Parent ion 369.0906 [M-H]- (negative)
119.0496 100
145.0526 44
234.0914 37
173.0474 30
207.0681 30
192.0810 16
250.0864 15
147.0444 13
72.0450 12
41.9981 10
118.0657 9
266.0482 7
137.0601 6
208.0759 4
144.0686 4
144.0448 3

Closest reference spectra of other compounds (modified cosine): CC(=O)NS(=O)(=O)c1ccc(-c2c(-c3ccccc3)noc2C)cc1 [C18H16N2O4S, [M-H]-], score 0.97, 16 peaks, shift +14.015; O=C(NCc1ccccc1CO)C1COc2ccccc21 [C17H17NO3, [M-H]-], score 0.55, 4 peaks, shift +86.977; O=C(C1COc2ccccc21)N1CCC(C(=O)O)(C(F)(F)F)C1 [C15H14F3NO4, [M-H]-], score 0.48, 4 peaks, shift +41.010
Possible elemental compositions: C16H16F2N2O6 (+0.6 ppm), C19H18N2O4S (-2.3 ppm), C11H20ClFN6O3S (-3.1 ppm), C19H16ClFN4O (-4.8 ppm); 73 CHNOPSFCl formulas within 5 ppm
Which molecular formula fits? C19H18N2O4S
Identify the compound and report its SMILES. CCC(=O)NS(=O)(=O)c1ccc(-c2c(-c3ccccc3)noc2C)cc1
Proposed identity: Parecoxib
MS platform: Orbitrap ID-X
CE: NCE 45
